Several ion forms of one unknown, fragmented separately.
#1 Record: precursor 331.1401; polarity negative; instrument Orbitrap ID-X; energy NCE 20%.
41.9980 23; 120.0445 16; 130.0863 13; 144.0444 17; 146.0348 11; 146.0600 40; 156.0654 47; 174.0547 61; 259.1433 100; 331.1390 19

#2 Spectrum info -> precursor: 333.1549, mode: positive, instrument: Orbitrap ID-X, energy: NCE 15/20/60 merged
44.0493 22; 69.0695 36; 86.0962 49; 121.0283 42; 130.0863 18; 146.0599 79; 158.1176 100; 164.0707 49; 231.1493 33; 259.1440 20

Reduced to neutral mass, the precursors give 332.1474 from 331.1401 as [M-H]-, 332.1476 from 333.1549 as [M+H]+.
What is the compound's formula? C16H20N4O4
Write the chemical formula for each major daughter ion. from the [M+H]+ precursor, 158.1176 C8H16NO2+, 121.0283 C7H5O2+, 86.0962 C5H12N+, 69.0695 C5H9+, 44.0493 C2H6N+
Assigned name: EiM07-17605
Molecular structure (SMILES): CCC(C)C(NC(=O)C(C)n1nnc2ccccc2c1=O)C(=O)O
